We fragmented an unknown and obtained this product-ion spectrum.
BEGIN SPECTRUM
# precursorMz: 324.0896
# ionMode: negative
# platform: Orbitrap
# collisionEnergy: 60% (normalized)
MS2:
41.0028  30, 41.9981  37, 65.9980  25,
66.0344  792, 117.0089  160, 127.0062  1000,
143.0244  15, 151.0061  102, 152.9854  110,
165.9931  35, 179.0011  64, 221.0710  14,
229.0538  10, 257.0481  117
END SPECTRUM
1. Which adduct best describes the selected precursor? [M-H]-
2. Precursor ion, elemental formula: C18H15ClN3O-
3. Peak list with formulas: 127.0062 C5H4ClN2-; 117.0089 C6HN2O-; 66.0344 C4H4N-
4. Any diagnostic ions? 41.9981 = cyanate
5. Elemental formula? C18H16ClN3O
6. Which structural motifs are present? amide, benzene ring, pyridine, aryl chloride
7. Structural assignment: O=C(Nc1ccc(Cl)nc1)C(Cc1ccccc1)n1cccc1
